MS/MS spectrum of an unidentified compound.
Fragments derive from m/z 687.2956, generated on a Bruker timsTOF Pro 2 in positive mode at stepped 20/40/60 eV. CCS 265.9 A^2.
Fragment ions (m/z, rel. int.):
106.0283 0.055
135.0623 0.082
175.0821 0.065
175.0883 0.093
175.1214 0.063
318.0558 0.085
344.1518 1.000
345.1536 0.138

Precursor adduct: [2M+H]+
MolecularFormula: C20H17N5O
Output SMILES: N#Cc1cnc2ccccc2c1NC1CCN(C(=O)c2ccccn2)C1
